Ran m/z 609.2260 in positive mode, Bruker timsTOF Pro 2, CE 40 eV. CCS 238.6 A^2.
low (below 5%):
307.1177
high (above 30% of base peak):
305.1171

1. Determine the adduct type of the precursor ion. [2M+H]+
2. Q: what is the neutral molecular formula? C15H17ClN4O
